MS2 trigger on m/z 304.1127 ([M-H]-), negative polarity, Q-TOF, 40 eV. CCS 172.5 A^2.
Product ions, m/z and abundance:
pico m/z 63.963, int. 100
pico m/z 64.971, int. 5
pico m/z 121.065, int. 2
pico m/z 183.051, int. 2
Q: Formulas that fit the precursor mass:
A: C13H13F2N7 (-0.2 ppm), C15H19N3O2S (+0.6 ppm), C12H20ClF4NO (+9.9 ppm); 40 CHNOPSFCl formulas within 10 ppm
Q: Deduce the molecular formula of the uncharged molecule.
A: C15H19N3O2S
Q: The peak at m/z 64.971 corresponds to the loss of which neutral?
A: C15H17N3
Q: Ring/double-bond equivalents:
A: 8
Q: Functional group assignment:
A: sulfone, benzene ring
Q: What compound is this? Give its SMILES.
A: C1CC1c1n[nH]c(CS(=O)(=O)C(CC)c2ccccc2)n1
